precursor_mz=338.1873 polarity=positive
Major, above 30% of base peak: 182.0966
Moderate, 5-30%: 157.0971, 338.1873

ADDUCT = [M+H]+
NEUTRAL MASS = 337.1790
FORMULA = C20H23N3O2
FRAGMENTS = 182.0966 C13H12N+, 157.0971 C7H13N2O2+
RDBE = 11
SMILES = CC(NC(=O)C1(C)CCC(=O)NC1)c1ccc(-c2cccnc2)cc1
NAME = 3-methyl-6-oxo-N-{1-[4-(pyridin-3-yl)phenyl]ethyl}piperidine-3-carboxamide
INSTRUMENT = Orbitrap ID-X
COLLISION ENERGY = NCE 20
